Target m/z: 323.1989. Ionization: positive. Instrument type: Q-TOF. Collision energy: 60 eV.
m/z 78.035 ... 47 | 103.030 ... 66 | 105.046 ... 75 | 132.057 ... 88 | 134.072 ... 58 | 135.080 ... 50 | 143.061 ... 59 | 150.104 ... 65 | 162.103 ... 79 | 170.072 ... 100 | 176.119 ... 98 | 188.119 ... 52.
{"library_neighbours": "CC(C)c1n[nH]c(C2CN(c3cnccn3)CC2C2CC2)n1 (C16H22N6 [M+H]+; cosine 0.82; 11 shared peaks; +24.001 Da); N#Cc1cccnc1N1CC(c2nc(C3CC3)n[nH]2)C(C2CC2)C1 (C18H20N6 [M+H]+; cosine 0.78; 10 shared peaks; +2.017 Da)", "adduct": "[M+H]+", "neutral_mass": "322.1906", "candidate_formulas": "C15H31FN2S2 (+1.1 ppm), C20H25F3 (+2.4 ppm), C18H22N6 (+3.2 ppm), C10H23F5N6 (+3.7 ppm), C13H28FN4O2P (-5.5 ppm); 24 CHNOPSFCl formulas within 10 ppm", "formula": "C18H22N6", "precursor_ion": "C18H23N6+", "fragments": "176.119 C10H14N3+, 170.072 C10H8N3+, 162.103 C9H12N3+, 150.104 C8H12N3+, 143.061 C9H7N2+, 132.057 C7H6N3+, 105.046 C6H5N2+, 103.030 C6H3N2+", "rdbe": "11", "smiles": "CC(C)c1n[nH]c(C2CN(c3ncccc3C#N)CC2C2CC2)n1"}
